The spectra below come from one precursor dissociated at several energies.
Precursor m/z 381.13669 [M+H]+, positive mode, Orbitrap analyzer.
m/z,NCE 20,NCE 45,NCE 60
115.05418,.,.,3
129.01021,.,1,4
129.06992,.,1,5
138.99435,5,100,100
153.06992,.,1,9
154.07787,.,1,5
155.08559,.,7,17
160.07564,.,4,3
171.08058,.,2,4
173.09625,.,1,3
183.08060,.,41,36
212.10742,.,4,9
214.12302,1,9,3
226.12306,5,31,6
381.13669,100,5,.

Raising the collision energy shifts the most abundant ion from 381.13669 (C22H22ClN2O2+) to 138.99435 (C7H4ClO+).
1. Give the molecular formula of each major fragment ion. 226.12306 C15H16NO+, 183.08060 C13H11O+, 155.08559 C12H11+, 138.99435 C7H4ClO+
2. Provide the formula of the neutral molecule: C22H21ClN2O2
3. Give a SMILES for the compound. O=C(c1ccc(Cl)cc1)N1CCC(=Cc2ccc(C3=NCCO3)cc2)CC1
